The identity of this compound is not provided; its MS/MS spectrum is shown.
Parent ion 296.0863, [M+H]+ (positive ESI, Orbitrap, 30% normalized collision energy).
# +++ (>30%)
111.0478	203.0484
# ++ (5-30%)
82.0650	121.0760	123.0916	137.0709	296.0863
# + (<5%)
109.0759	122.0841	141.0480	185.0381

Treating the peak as [M+H]+ leaves a neutral of 296.0863 - 1.0073 = 295.0790 Da.
There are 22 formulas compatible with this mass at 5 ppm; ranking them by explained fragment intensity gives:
C13H14FN3O2S -0.2 ppm, 100%
C10H15F2N3O3S -4.1 ppm, 100%
C8H9F4N7O -4.9 ppm, 98%
Explained-intensity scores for C13H14FN3O2S and C10H15F2N3O3S are indistinguishable; the molecular formula is C13H14FN3O2S (-0.2 ppm, RDBE 8).
Fragment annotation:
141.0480 C6H9N2S+, loss of C7H6FNO2
123.0916 C7H11N2+, loss of C6H4FNO2S
121.0760 C7H9N2+, loss of C6H6FNO2S
109.0759 C6H9N2+, loss of C7H6FNO2S
Structural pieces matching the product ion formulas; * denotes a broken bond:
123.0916 *c1cn2c(n1)CCCC2
121.0760 *c1cn2c(n1)CCCC2
ID: O=S(=O)(Nc1ccc(F)cc1)c1cn2c(n1)CCCC2  FORMULA: C13H14FN3O2S
